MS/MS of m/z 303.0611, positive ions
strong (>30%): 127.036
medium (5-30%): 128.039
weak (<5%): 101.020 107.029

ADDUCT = [M+H]+
FORMULA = C12H12F2N2O3S
FRAGMENTS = 127.036 C7H5F2+; 107.029 C7H4F+
GROUPS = sulfonamide, benzene ring, aryl fluoride
SMILES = C(c1ccon1)S(=O)(=O)N(C)Cc1ccc(F)cc1F
NAME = N-[(2,4-difluorophenyl)methyl]-N-methyl-1-(1,2-oxazol-3-yl)methanesulfonamide
INSTRUMENT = Bruker timsTOF Pro 2
COLLISION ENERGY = 20/40/60 eV combined
CCS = 158.0
